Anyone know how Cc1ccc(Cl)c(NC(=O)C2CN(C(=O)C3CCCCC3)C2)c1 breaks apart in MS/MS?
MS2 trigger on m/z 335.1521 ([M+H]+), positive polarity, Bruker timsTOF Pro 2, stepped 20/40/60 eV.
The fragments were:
83.086	451	C6H11+
107.074	49	C7H9N+
142.042	133	C7H9ClN+
142.066	33	C10H8N+
154.043	240	C8H9ClN+
160.077	82	C10H10NO+
178.042	95	C10H9ClN+
196.053	653	C10H11ClNO+
208.053	47	C11H11ClNO+
225.080	999	C11H14ClN2O+
226.063	47
335.153	685	C18H24ClN2O2+
